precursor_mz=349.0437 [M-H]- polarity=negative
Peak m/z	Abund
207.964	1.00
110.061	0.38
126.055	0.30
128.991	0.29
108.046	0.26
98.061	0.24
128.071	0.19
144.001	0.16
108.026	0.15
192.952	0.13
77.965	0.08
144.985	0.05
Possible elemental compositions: C13H16ClFN2O4S (+1.8 ppm), C16H12ClF5O (+3.7 ppm), C14H14F4N2S2 (-7.1 ppm); 137 CHNOPSFCl formulas within 10 ppm
Molecular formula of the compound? C13H16ClFN2O4S
Can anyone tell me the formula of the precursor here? C13H15ClFN2O4S-
Which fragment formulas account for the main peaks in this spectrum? 207.964 C6H4ClFNO2S-, 128.991 C6H3ClF-, 128.071 C6H10NO2-, 126.055 C6H8NO2-, 110.061 C6H8NO-, 108.046 C6H6NO-, 98.061 C5H8NO-, 77.965 NO2S-
Groups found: amide; sulfonamide; benzene ring; aryl fluoride; aryl chloride
Output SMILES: NC(=O)C1(CNS(=O)(=O)c2ccc(F)c(Cl)c2)CCOCC1
Molecule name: 4-[(3-chloro-4-fluorobenzenesulfonamido)methyl]oxane-4-carboxamide
MS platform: Bruker timsTOF Pro 2
Which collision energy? 60 eV
CCS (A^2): 174.7
